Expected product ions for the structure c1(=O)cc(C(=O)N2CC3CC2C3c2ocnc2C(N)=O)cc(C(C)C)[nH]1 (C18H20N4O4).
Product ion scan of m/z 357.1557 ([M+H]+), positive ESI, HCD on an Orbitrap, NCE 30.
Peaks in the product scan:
108.044  111
151.050  637
152.034  125
164.071  999
191.082  450
229.098  227
230.106  106
340.130  171
